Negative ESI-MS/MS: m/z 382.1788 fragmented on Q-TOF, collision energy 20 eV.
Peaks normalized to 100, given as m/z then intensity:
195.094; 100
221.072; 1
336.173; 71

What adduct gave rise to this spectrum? [M+HCOO]-. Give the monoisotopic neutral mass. 337.1802. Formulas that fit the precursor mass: C17H24FN3O3 (+1.3 ppm), C17H27N3O2S (-5.3 ppm), C17H24F5N (-6.8 ppm), C25H23N (-7.3 ppm), C13H20FN9O (+9.2 ppm); 28 CHNOPSFCl formulas within 10 ppm. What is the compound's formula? C17H24FN3O3. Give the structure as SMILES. Cc1ccc(C(=O)NCCNC(=O)NC(C)C2CCCO2)cc1F.
